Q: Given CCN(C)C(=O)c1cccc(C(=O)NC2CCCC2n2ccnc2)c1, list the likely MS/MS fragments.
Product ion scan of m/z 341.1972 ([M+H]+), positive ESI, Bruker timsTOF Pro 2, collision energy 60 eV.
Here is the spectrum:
69.045, 0.32 [C3H5N2+]
75.023, 0.20 [C6H3+]
77.039, 0.19 [C6H5+]
86.060, 0.28 [C4H8NO+]
103.018, 0.23 [C7H3O+]
105.034, 0.39 [C7H5O+]
105.070, 0.14
116.050, 0.15 [C8H6N+]
122.072, 0.18 [C6H8N3+]
133.029, 1.00 [C8H5O2+]
147.068, 0.29
190.087, 0.17 [C11H12NO2+]
